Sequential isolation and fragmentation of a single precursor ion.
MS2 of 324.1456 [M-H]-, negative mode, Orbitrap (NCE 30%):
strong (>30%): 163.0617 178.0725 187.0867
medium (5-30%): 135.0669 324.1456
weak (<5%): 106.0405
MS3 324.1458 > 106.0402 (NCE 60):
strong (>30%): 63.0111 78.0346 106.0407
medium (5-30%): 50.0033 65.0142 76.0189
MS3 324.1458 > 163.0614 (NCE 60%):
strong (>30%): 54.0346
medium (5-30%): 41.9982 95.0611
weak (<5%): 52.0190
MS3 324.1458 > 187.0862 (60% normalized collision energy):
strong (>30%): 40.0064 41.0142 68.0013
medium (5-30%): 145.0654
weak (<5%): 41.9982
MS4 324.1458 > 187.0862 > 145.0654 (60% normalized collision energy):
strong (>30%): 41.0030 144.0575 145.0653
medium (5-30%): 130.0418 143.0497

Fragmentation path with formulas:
C17H18N5O2- -(C10H11NO)-> C7H7N4O-
Formula	C17H19N5O2
Smiles	Cc1cc(-c2nnc(NC(=O)Cc3ccc(C)c(C)c3)o2)n(C)n1
